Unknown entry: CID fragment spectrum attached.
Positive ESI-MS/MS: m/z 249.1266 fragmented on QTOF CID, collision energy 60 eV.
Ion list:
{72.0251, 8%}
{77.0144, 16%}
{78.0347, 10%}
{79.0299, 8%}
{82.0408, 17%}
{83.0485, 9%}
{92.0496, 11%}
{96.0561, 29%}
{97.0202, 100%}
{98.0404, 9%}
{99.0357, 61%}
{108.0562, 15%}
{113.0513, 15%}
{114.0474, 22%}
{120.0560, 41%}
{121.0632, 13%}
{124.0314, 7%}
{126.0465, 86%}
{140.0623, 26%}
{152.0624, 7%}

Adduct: [M+H]+
Neutral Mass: 248.1186
Fragments: 140.0623 C6H7FN3+, 126.0465 C5H5FN3+, 120.0560 C6H6N3+, 114.0474 C4H5FN3+, 99.0357 C4H4FN2+, 97.0202 C4H2FN2+, 96.0561 C4H6N3+, 82.0408 C3H4N3+
Formula: C11H13FN6
Groups: aniline nitrogen; piperidine; pyrimidine; aryl fluoride
Name: 5-fluoro-2-[3-(4H-1,2,4-triazol-3-yl)piperidin-1-yl]pyrimidine
Smiles: Fc1cnc(N2CCCC(c3nnc[nH]3)C2)nc1
